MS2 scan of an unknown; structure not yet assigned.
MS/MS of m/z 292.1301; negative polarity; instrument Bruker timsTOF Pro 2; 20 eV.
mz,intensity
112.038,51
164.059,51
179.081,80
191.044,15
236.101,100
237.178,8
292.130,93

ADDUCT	[M-H]-
FORMULA	C14H19N3O4
NAME	4-methoxy-N-methyl-3-(2-propanamidoacetamido)benzamide
SMILES	CCC(=O)NCC(=O)Nc1cc(C(=O)NC)ccc1OC
